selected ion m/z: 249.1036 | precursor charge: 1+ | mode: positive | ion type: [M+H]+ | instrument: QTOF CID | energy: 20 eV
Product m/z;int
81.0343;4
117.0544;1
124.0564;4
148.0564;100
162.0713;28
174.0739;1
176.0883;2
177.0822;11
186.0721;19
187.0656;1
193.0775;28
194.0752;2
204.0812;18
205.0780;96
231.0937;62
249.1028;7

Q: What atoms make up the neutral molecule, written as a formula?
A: C13H13FN2O2
Q: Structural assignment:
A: NC(=O)CN(Cc1ccco1)c1cccc(F)c1
